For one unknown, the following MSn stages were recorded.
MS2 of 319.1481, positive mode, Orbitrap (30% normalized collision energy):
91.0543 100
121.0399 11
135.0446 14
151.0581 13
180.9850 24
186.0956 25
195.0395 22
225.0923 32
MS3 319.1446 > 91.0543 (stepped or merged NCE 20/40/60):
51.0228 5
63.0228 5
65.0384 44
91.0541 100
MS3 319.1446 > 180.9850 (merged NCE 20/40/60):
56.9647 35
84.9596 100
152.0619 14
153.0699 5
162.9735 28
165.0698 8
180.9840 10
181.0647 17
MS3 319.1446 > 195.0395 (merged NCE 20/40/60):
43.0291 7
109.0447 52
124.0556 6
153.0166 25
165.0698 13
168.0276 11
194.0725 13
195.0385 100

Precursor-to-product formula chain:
C17H23N2O2S+ -(C10H16N2O2S)-> C7H7+
Q: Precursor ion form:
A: [M+H]+
Q: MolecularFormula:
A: C17H22N2O2S
Q: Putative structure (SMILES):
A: O=C(NCCC(CCO)c1cccs1)NCc1ccccc1
